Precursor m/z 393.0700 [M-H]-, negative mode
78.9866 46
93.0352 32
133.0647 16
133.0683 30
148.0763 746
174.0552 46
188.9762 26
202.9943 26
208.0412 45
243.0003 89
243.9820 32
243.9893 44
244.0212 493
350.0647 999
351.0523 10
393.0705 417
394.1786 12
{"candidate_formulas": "C14H25Cl2FO5S (-2.8 ppm), C18H19ClN2O4S (+4.7 ppm), C10H14F4N4O8 (+6.3 ppm), C17H22ClF2O2PS (+9.7 ppm), C10H16Cl2F4N8 (-9.7 ppm); 212 CHNOPSFCl formulas within 10 ppm", "formula": "C18H19ClN2O4S", "fragments": "243.0003 C9H8ClN2O2S-, 174.0552 C10H8NO2-, 148.0763 C9H10NO-", "rdbe": "10", "groups": "sulfone; urea; benzene ring; aryl chloride", "smiles": "CC1Oc2ccccc2C1NC(=O)NCc1ccc(S(C)(=O)=O)c(Cl)c1", "instrument": "Bruker timsTOF Pro 2", "collision_energy": "20 eV", "ccs": "193.9"}
